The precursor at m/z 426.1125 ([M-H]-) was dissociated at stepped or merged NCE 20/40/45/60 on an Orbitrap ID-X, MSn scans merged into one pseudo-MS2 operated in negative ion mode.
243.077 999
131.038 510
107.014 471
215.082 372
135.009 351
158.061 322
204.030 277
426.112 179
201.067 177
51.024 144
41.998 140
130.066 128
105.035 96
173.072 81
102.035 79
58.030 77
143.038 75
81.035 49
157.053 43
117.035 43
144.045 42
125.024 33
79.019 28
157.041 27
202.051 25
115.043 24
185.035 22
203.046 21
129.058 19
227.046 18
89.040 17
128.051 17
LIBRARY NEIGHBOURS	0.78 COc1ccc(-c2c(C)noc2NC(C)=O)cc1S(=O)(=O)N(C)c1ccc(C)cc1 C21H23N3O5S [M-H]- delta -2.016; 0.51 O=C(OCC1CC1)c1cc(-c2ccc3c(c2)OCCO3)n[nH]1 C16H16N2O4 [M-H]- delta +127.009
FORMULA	C21H21N3O5S
FRAGMENTS	243.077 C13H11N2O3-; 215.082 C12H11N2O2-; 201.067 C11H9N2O2-; 158.061 C10H8NO-; 41.998 CNO-
DIAGNOSTIC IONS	41.998 = cyanate
NAME	N-{4-[3-(2,3-DIHYDRO-1H-INDOLE-1-SULFONYL)-4-METHOXYPHENYL]-3-METHYL-1,2-OXAZOL-5-YL}ACETAMIDE
SMILES	COc1ccc(-c2c(C)noc2NC(C)=O)cc1S(=O)(=O)N1CCc2ccccc21
